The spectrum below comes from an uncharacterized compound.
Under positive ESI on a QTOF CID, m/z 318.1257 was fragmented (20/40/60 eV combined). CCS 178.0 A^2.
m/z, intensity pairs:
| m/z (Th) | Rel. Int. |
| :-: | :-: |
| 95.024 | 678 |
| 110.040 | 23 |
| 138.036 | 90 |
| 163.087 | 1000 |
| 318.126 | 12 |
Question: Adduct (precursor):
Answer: [M+H]+
Question: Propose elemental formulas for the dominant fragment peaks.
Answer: 138.036 C7H5FNO+; 95.024 C4H3N2O+
Question: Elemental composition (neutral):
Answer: C16H16FN3O3
Question: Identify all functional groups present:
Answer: carboxylic acid, amide, benzene ring, pyrazole, aryl fluoride
Question: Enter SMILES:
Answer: O=C(O)c1ccc(F)c(NC(=O)c2ccn(C3CCCC3)n2)c1
